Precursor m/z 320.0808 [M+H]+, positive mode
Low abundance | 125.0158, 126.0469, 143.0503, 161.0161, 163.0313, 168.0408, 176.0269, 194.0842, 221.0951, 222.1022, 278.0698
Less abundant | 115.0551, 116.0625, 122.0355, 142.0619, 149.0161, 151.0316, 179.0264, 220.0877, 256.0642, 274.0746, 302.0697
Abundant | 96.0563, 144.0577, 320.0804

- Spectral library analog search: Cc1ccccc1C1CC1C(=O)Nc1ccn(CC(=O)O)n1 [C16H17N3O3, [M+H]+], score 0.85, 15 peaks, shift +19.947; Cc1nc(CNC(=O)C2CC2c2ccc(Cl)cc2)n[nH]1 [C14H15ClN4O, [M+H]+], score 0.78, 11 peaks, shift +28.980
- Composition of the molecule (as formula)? C15H14ClN3O3
- Best-matching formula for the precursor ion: C15H15ClN3O3+
- Fragment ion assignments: 302.0697 C15H13ClN3O2+, 274.0746 C14H13ClN3O+, 116.0625 C9H8+, 115.0551 C9H7+, 96.0563 C4H6N3+
- SMILES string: O=C(O)Cn1ccc(NC(=O)C2CC2c2ccccc2Cl)n1
- Instrument: Bruker timsTOF Pro 2
- CE: stepped 20/40/60 eV
- CCS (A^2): 175.3
